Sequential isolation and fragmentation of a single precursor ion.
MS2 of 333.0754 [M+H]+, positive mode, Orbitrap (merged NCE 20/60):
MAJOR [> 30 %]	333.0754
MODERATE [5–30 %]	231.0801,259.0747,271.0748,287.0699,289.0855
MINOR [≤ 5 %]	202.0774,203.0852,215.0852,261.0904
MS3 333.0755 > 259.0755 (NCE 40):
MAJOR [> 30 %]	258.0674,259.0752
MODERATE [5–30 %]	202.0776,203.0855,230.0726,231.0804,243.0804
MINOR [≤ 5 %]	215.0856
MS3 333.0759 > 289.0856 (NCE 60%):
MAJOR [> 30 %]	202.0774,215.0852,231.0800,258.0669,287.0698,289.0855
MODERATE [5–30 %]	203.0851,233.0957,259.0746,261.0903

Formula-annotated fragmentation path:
C20H13O5+ -(C2H2O3)-> C18H11O2+
C20H13O5+ -(CO2)-> C19H13O3+
Molecular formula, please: C20H12O5. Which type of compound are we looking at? 1-benzopyrans. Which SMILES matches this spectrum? O=C1OC2(c3ccc(O)cc3Oc3cc(O)ccc32)c2ccccc21. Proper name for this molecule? fluorescein.
